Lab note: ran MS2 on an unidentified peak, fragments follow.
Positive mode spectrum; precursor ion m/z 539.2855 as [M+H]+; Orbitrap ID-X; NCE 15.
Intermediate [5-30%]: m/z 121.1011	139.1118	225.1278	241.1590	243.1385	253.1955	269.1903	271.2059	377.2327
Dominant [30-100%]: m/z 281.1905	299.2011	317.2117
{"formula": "C28H42O10", "smiles": "C1C(C)C(O)C2C=C(COC3OC(CO)C(O)C(O)C3O)CCC3C(C=C(C)C(=O)C12OC(C)=O)C3(C)C"}
